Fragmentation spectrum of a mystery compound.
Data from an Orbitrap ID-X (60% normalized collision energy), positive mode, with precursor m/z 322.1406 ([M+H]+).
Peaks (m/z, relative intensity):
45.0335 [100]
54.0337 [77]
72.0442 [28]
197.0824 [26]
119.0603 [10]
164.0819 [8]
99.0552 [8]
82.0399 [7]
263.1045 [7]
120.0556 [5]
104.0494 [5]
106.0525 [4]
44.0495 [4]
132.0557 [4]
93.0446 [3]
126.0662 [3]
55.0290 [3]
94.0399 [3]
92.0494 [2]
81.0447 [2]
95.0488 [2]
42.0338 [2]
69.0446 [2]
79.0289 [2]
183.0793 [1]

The [M+H]+ assignment implies a neutral mass of 322.1406 - 1.0073 = 321.1333 Da.
Exam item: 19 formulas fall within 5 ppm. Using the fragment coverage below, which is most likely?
C12H20FN3O6 -0.9 ppm, 90%
C16H15N7O -1.5 ppm, 100%
C15H19N3O5 +2.7 ppm, 90%
C13H21F2N3O2S +3.3 ppm, 88%
C13H24FN3OS2 -3.6 ppm, 90%
Taking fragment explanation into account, C16H15N7O ranks highest (-1.5 ppm; RDBE 13).
MS2 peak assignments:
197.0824 C11H9N4+, loss of C5H7N3O
82.0399 C3H4N3+, loss of C13H12N4O
45.0335 C2H5O+, loss of C14H11N7
Formula C16H15N7O - structure c1nn(CCO)cc1Nc1ccc2nnc(-c3ccccc3)n2n1.
